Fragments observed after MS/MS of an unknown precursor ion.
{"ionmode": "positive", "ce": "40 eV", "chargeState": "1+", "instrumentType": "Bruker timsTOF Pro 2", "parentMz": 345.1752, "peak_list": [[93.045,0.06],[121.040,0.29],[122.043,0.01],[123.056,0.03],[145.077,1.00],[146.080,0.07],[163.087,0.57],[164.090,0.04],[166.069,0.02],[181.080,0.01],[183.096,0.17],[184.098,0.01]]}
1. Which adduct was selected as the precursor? [M+H]+
2. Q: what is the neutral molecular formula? C18H24N4OS
3. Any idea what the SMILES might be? Cc1csc(C2CCN(C(=O)c3cccnc3NC(C)C)CC2)n1
